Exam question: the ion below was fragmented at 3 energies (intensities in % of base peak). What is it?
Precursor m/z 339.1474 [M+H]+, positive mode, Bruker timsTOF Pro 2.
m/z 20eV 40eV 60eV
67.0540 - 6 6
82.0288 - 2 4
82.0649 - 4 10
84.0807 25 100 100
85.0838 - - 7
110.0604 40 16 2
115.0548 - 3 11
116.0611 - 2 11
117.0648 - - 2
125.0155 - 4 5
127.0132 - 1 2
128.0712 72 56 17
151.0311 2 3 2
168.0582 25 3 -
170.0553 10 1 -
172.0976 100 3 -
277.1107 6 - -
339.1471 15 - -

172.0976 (C8H14NO3+) dominates at low energy and 84.0807 (C5H10N+) at high energy.
{"formula": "C17H23ClN2O3", "smiles": "O=C(NC1CC1c1cccc(Cl)c1)N1CCCC(OCCO)C1"}
